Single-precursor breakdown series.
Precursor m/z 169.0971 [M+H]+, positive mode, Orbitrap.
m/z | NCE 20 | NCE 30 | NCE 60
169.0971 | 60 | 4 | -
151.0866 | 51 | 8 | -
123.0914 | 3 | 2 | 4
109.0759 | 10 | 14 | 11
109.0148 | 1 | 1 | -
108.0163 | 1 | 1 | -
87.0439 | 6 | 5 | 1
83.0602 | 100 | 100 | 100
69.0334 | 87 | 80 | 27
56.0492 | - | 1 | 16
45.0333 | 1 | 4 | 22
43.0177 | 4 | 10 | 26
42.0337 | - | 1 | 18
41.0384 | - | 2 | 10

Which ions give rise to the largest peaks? 151.0866 C8H11N2O+, 109.0759 C6H9N2+, 83.0602 C4H7N2+, 69.0334 C4H5O+, 45.0333 C2H5O+, 43.0177 C2H3O+, 41.0384 C3H5+
Deduce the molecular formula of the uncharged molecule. C8H12N2O2
Structure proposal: Cc1ccn(CC(C)C(=O)O)n1
